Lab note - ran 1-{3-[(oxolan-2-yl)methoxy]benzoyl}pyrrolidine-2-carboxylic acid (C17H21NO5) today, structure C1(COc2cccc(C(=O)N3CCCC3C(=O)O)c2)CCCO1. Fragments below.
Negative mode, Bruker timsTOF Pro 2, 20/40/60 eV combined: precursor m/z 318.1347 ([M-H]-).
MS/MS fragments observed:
mz 92.0260 abund 10 "C6H4O-" | mz 93.0337 abund 3 "C6H5O-" | mz 121.0297 abund 3 "C7H5O2-" | mz 160.0398 abund 2 "C9H6NO2-" | mz 177.0918 abund 9 "C11H13O2-" | mz 188.0712 abund 25 "C11H10NO2-" | mz 190.0873 abund 65 "C11H12NO2-" | mz 246.1132 abund 6 "C14H16NO3-" | mz 318.1344 abund 100 "C17H20NO5-"
Collision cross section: 175.1
